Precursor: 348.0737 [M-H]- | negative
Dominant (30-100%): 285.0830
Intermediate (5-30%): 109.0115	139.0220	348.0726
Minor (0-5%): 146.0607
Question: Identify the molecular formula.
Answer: C17H19NO3S2
Question: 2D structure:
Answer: Cc1c(CS(C)=O)cccc1NC(=O)c1cc2c(s1)CCOC2
Question: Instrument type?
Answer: Bruker timsTOF Pro 2
Question: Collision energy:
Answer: stepped 20/40/60 eV
Question: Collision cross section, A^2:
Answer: 190.2
